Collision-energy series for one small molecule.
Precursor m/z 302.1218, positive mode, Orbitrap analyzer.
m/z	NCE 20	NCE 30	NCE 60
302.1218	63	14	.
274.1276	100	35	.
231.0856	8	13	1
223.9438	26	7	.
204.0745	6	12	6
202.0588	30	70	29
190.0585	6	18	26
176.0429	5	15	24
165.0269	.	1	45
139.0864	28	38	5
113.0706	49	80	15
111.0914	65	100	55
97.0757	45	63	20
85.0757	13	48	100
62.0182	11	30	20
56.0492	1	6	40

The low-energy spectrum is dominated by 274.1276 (C11H15F3N5+), the high-energy spectrum by 85.0757 (C4H9N2+).
Question: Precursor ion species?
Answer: [M+H]+
Question: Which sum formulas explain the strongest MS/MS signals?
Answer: 274.1276 C11H15F3N5+; 231.0856 C9H10F3N4+; 204.0745 C8H9F3N3+; 202.0588 C8H7F3N3+; 190.0585 C7H7F3N3+; 176.0429 C6H5F3N3+; 139.0864 C7H11N2O+; 113.0706 C5H9N2O+
Question: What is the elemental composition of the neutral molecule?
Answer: C12H14F3N5O
Question: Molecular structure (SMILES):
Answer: O=C1CN(C2CN(c3nccc(C(F)(F)F)n3)C2)CCN1
